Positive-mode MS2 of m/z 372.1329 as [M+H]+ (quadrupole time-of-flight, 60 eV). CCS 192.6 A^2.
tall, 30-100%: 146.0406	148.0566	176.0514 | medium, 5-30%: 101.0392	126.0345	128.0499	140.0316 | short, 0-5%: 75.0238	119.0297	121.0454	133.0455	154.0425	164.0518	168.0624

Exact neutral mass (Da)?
371.1245
Which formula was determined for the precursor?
C20H17F3N3O+
m/z 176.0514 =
C10H7FNO+
Proposed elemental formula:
C20H16F3N3O
Anyone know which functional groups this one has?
amide; aniline nitrogen; benzene ring; pyridine; piperazine; aryl fluoride
Q: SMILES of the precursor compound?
O=C(c1cnc2ccc(F)cc2c1)N1CCN(c2cc(F)ccc2F)CC1
